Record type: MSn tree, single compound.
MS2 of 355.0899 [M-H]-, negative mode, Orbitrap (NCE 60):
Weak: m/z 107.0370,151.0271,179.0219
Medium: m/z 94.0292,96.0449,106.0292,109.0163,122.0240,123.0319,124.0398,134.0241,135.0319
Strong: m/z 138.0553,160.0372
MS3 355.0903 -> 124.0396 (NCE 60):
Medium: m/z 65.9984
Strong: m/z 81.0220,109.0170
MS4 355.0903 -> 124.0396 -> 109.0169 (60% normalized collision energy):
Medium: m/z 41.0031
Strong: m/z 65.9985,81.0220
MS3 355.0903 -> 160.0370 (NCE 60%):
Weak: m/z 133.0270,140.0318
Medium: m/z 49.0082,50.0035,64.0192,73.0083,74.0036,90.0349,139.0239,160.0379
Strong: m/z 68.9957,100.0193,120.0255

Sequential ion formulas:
C16H14F3N2O4- -(C10H8F3NO2)-> C6H6NO2- -(CH3)-> C5H3NO2-
C16H14F3N2O4- -(C9H9NO4)-> C7H5F3N-
1. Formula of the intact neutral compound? C16H15F3N2O4
2. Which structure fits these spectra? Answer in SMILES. n1(CC(=O)Nc2cccc(C(F)(F)F)c2)cc(OC)c(=O)cc1CO
